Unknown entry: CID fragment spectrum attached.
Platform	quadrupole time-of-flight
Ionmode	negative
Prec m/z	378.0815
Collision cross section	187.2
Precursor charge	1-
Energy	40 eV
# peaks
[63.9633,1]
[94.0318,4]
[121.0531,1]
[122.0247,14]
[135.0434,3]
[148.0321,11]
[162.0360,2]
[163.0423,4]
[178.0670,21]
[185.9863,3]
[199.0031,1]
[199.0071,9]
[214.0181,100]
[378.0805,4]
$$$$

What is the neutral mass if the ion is [M-H]-? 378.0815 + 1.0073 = 379.0888 Da.
Accurate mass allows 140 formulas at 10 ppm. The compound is C18H18FNO5S (-0.5 ppm, 10 rings plus double bonds).
Here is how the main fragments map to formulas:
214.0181 C8H8NO4S-, loss of C10H9FO
199.0071 C8H7O4S-, loss of C10H10FNO
178.0670 C10H9FNO-, loss of C8H8O4S
Substructure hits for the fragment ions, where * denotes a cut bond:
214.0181 *NS(=O)(=O)c1ccc2c(c1)OCCO2
199.0071 *S(=O)(=O)c1ccc2c(c1)OCCO2
178.0670 *NC1CCc2cc(F)c(OC)cc21
Verdict: N-(5-fluoro-6-methoxy-2,3-dihydro-1H-inden-1-yl)-2,3-dihydro-1,4-benzodioxine-6-sulfonamide, formula C18H18FNO5S, SMILES COc1cc2c(cc1F)CCC2NS(=O)(=O)c1ccc2c(c1)OCCO2.
